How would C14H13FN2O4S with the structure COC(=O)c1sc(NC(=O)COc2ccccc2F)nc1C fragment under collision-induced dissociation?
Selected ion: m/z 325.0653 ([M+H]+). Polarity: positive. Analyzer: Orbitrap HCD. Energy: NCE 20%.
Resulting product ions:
325.0653;100% "C14H14FN2O4S+", 185.0379;29% "C7H9N2O2S+", 214.0407;14% "C8H10N2O3S+", 173.0380;14% "C6H9N2O2S+", 172.0301;10% "C6H8N2O2S+", 199.0172;9% "C7H7N2O3S+", 213.0330;7% "C8H9N2O3S+"
